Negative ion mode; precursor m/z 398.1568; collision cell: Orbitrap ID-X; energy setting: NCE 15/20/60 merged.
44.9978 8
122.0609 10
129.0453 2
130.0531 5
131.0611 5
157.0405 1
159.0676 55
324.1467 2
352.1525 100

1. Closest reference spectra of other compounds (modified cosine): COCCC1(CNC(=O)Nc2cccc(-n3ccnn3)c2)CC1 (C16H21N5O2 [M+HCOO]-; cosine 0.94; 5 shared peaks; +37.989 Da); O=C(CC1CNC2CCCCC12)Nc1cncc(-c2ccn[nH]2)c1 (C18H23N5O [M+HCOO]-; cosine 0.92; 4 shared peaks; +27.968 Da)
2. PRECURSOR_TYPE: [M+HCOO]-
3. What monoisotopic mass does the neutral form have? 353.1600
4. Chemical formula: C17H19N7O2
5. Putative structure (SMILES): O=C(Cc1ccc(-n2cnnn2)cc1)Nc1cnn(CC2CCCO2)c1
